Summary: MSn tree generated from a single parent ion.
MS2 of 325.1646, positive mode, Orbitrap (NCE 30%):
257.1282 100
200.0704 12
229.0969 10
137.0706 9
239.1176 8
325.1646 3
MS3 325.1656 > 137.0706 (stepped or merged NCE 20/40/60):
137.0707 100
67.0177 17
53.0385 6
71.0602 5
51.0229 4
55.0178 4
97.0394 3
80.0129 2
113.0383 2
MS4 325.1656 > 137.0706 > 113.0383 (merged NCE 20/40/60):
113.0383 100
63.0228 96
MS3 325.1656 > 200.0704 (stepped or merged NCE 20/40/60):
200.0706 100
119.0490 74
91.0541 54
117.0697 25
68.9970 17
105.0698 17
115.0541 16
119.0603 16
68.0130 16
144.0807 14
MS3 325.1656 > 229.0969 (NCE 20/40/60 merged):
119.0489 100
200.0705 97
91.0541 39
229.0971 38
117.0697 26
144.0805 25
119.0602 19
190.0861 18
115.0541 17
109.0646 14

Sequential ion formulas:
C18H21N4O2+ -(C11H12N2O)-> C7H9N2O+
C18H21N4O2+ -(C6H11N3)-> C12H10NO2+
C18H21N4O2+ -(C5H8N2)-> C13H13N2O2+
{"adduct": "[M+H]+", "formula": "C18H20N4O2", "smiles": "Cc1ccc(-c2cc(CC(=O)NCCCn3ccnc3)no2)cc1"}
